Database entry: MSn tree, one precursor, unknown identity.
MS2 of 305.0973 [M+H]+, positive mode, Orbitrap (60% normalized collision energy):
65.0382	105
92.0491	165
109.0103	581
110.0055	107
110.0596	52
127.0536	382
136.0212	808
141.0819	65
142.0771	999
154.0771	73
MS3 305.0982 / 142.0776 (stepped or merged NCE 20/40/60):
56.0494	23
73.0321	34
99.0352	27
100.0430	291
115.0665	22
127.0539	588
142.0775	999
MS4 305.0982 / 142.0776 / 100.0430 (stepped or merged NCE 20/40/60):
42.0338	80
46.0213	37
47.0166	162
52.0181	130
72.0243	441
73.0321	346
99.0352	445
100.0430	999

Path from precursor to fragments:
C13H14FN6S+, minus C7H5N3S gives C6H9FN3+, minus C2H4N gives C4H5FN2+
Formula: C13H13FN6S
Smiles: CCc1ncnc(NCc2cn(-c3cccs3)nn2)c1F
